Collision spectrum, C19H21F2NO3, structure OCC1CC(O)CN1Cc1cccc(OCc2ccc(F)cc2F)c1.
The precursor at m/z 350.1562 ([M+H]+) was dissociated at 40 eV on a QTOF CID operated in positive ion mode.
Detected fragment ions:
(127.036;100) C7H5F2+
(165.070;5)
(177.051;13)
(183.061;3) C13H8F+
(185.077;7) C13H10F+
(190.059;2) C12H8F2+
(195.061;5) C14H8F+
(205.083;10) C13H11F2+
(213.071;8) C14H10FO+
(214.064;3)
(215.067;8) C14H9F2+
(218.054;3) C13H8F2O+
(233.078;36) C14H11F2O+
Ion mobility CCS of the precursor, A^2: 179.6
